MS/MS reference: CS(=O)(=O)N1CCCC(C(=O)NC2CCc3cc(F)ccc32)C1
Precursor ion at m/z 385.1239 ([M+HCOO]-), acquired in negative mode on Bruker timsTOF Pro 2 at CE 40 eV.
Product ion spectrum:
strong (>30%): 261.1416
medium (5-30%): 127.0880 133.0455 232.1136 339.1169
weak (<5%): 78.9858 98.0610
Collision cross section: 187.3
